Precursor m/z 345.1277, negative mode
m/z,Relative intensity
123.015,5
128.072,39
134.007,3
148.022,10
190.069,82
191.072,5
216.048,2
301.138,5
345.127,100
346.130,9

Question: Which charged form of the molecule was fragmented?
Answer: [M-H]-
Question: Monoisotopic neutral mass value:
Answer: 346.1351
Question: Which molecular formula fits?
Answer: C18H22N2O3S
Question: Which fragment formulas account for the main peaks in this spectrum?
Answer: 301.138 C17H21N2OS-, 190.069 C11H12NS-, 148.022 C8H6NS-, 134.007 C7H4NS-, 128.072 C6H10NO2-
Question: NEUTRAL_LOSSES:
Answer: CO2 (carbon dioxide) to 301.138
Question: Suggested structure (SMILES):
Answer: CC1(C(=O)O)CCN(C(=O)CCCCc2nc3ccccc3s2)C1
Question: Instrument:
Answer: Bruker timsTOF Pro 2
Question: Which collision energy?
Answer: 20/40/60 eV combined
Question: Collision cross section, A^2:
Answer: 197.4
